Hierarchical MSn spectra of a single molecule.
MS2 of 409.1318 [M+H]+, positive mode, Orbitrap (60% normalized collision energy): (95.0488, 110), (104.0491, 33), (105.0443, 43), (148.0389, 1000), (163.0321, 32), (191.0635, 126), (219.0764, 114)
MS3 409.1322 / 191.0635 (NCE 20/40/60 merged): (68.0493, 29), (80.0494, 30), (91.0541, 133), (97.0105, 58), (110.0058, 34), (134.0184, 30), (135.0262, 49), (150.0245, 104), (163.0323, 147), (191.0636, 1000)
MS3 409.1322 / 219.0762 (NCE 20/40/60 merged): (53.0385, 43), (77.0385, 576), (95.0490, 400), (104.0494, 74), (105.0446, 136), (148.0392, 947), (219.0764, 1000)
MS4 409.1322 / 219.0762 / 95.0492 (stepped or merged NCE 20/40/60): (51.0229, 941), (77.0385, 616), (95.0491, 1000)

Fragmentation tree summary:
C21H21N4O3S+, minus C11H10N2O3 gives C10H11N2S+
C21H21N4O3S+, minus C10H10N2S gives C11H11N2O3+
Based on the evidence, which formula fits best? C21H20N4O3S
SMILES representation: c1(=O)oc2ccccc2n1CC(=O)NCCn1nc(-c2cccs2)cc1C1CC1
